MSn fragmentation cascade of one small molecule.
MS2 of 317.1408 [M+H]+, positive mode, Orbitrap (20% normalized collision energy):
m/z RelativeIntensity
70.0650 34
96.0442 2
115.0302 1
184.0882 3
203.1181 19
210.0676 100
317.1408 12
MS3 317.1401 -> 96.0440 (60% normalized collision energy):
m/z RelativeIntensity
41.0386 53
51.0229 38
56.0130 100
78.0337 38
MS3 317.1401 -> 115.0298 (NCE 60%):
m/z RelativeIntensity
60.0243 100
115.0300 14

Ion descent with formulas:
C16H18FN4O2+ -(C11H12FN3O)-> C5H6NO+
C16H18FN4O2+ -(C12H14N2O)-> C4H4FN2O+
{"formula": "C16H17FN4O2", "smiles": "c1cc(C)ccc1NC(=O)N1CCC(Oc2ncc(F)cn2)C1"}
